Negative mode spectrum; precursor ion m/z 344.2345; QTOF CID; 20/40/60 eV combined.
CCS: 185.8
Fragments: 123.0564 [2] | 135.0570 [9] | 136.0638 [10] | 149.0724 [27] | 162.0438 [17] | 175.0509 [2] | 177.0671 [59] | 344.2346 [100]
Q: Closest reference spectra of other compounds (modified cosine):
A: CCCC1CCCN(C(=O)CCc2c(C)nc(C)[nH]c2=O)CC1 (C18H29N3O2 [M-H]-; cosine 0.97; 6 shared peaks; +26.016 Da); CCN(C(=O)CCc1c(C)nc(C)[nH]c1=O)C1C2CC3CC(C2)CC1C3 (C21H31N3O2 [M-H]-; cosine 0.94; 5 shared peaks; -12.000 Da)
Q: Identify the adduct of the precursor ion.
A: [M-H]-
Q: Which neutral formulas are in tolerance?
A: C20H31N3O2 (+0.4 ppm), C17H32FN3O3 (-2.9 ppm), C15H32ClN7 (+2.9 ppm), C19H36ClNO2 (-4.9 ppm), C17H35N3O2S (-9.3 ppm); 12 CHNOPSFCl formulas within 10 ppm
Q: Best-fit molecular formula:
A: C20H31N3O2
Q: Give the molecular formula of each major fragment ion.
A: 177.0671 C9H9N2O2-; 162.0438 C8H6N2O2-; 149.0724 C8H9N2O-
Q: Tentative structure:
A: C1CCCC(CC2CCCN2C(=O)CCc2c(C)nc(C)[nH]c2=O)C1
